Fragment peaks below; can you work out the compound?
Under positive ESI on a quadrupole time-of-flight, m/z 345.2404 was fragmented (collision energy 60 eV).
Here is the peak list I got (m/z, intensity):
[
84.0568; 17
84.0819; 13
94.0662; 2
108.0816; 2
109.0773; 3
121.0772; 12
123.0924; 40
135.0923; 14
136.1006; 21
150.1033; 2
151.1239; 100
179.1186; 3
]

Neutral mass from [M+H]+: 345.2404 - 1.0073 = 344.2331 Da.
Entry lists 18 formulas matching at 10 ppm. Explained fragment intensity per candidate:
C15H29FN6O2 -1.4 ppm, 100%
C18H28N6O +1.9 ppm, 100%
C16H33N4O2P -2.9 ppm, 100%
Fragment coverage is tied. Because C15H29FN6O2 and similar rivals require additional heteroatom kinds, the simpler C18H28N6O is chosen (+1.9 ppm; RDBE 8).
MS2 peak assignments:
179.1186 C10H15N2O+, loss of C8H14N4
151.1239 C9H15N2+, loss of C9H14N4O
136.1006 C8H12N2+, loss of C10H17N4O
135.0923 C8H11N2+, loss of C10H18N4O
123.0924 C7H11N2+, loss of C11H18N4O
121.0772 C7H9N2+, loss of C11H20N4O
109.0773 C6H9N2+, loss of C12H20N4O
84.0819 C5H10N+, loss of C13H19N5O; tetrahydropyridinium (piperidine type)
84.0568 C3H6N3+, loss of C15H23N3O
The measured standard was 2-(3,5-diethyl-1-methyl-1H-pyrazol-4-yl)-1-[2-(5-methyl-1H-1,2,4-triazol-3-yl)piperidin-1-yl]ethan-1-one (C18H28N6O), SMILES N1(C(=O)Cc2c(CC)nn(C)c2CC)CCCCC1c1n[nH]c(C)n1.
